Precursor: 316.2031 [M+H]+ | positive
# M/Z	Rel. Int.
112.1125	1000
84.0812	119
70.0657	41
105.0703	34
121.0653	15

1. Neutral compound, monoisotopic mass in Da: 315.1947
2. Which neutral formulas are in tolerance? C16H30NO3P (-1.6 ppm), C10H27ClFN7O (+2.7 ppm), C18H25N3O2 (+3.6 ppm), C15H29N3O2S (-7.1 ppm); 19 CHNOPSFCl formulas within 10 ppm
3. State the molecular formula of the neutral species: C18H25N3O2
4. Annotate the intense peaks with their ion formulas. 112.1125 C7H14N+, 105.0703 C8H9+, 84.0812 C5H10N+, 70.0657 C4H8N+
5. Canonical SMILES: CCCN(Cc1nc(COc2cc(C)cc(C)c2)no1)C1CC1
6. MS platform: Bruker timsTOF Pro 2
7. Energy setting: 40 eV
